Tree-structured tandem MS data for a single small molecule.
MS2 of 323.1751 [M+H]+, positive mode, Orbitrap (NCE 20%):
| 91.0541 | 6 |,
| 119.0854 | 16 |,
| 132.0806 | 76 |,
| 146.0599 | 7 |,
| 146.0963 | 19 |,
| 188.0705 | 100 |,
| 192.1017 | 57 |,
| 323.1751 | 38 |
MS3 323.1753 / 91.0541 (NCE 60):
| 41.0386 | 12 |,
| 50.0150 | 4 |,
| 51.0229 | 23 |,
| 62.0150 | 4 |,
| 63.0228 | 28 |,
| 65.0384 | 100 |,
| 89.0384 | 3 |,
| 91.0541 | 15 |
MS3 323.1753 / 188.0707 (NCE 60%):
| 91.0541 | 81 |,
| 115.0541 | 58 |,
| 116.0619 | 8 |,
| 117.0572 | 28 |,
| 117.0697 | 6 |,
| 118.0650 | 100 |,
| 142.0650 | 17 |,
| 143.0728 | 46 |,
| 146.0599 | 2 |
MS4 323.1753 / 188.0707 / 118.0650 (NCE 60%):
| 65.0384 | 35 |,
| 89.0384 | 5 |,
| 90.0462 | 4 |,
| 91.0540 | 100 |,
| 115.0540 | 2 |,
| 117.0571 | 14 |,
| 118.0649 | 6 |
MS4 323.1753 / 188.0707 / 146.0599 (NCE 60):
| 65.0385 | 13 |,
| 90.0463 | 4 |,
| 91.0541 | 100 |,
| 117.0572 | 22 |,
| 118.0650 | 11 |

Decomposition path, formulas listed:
C20H23N2O2+, minus C13H16N2O2 gives C7H7+
C20H23N2O2+, minus C9H13N gives C11H10NO2+, minus C3H2O2 gives C8H8N+
C20H23N2O2+, minus C9H13N gives C11H10NO2+, minus C2H2O gives C9H8NO+
- Suggest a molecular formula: C20H22N2O2
- Give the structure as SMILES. CC(CNC(Cc1c[nH]c2ccccc12)C(=O)O)c1ccccc1
- Common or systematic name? N-(2-phenylpropyl)tryptophan
